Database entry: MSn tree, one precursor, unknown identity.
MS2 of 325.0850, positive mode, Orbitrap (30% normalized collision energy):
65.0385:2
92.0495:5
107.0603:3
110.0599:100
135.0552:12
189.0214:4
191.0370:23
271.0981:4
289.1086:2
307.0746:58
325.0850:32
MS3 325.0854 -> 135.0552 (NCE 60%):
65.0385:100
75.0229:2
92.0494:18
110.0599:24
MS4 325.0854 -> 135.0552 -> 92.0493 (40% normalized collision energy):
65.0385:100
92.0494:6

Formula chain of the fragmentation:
C17H14ClN4O+ -(C10H7ClN2)-> C7H7N2O+ -(CHNO)-> C6H6N+
{"adduct": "[M+H]+", "formula": "C17H13ClN4O", "smiles": "O=C(NCc1ccccn1)c1ccnc(-c2ccc(Cl)cc2)n1"}
